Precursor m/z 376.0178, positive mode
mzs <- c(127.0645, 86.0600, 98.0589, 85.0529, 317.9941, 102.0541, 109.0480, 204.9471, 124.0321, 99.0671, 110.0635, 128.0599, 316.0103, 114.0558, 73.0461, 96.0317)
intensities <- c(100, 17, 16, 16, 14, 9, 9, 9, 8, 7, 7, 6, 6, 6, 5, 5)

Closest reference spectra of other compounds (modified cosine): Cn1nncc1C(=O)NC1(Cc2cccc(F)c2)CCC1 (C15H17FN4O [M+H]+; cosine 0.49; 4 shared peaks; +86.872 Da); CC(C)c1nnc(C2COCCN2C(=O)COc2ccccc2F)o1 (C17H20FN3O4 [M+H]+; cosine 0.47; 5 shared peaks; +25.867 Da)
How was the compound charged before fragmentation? [M+H]+
If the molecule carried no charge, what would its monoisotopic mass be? 375.0118
What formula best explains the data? C14H15BrFNO5
What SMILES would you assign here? O=C(O)CC1CN(C(=O)COc2ccc(Br)cc2F)CCO1
Which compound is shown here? 2-{4-[2-(4-bromo-2-fluorophenoxy)acetyl]morpholin-2-yl}acetic acid
Instrument: Bruker timsTOF Pro 2
CE: 40 eV
CCS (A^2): 175.9
